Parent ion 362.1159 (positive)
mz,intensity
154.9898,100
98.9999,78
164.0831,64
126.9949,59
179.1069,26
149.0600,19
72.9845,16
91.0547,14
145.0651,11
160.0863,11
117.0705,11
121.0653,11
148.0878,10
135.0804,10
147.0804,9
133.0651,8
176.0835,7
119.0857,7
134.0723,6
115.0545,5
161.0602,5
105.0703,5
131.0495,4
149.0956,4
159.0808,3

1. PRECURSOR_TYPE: [M+H]+
2. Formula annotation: C19H20ClNO4
3. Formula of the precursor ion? C19H21ClNO4+
4. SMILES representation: COc1cc2c(cc1OC)CCN(C(=O)c1cc(Cl)ccc1O)CC2
5. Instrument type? Bruker timsTOF Pro 2
6. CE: 60 eV
7. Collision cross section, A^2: 180.9
